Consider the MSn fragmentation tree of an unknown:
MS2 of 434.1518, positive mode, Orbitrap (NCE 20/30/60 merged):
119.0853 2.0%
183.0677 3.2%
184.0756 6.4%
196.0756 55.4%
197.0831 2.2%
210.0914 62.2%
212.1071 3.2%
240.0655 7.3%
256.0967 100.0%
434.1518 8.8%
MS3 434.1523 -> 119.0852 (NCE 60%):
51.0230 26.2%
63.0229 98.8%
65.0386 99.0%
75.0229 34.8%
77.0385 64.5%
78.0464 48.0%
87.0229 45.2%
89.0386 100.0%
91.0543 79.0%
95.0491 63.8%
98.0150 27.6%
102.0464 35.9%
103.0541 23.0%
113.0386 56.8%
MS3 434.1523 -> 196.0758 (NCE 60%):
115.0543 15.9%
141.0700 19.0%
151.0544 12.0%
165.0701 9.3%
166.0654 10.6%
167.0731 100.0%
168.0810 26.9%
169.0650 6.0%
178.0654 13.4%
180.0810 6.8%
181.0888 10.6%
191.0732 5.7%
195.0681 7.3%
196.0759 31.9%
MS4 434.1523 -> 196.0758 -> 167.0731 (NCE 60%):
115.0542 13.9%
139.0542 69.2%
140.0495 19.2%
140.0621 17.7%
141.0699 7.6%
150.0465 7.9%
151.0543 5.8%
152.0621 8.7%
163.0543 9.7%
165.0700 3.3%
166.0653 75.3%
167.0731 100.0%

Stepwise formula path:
C26H25ClNO3+ -(C17H14ClNO3)-> C9H11+
C26H25ClNO3+ -(C13H15ClO2)-> C13H10NO+ -(CHO)-> C12H9N+
Adduct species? [M+H]+. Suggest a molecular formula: C26H24ClNO3. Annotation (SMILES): CC(Oc1ccc2ncc(C=CC(=O)O)c(C3CC3)c2c1)c1c(Cl)cccc1C1CC1.
